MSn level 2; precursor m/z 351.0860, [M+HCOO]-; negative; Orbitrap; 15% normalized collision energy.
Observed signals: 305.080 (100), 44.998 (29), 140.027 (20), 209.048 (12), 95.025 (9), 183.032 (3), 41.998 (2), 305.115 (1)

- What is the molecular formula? C14H15ClN4O2
- From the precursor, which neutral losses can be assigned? CH2O2 (formic acid from the adduct) to 305.080
- Structure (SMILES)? c1(Cl)cccc(NC(=O)NCCn2ncccc2=O)c1C
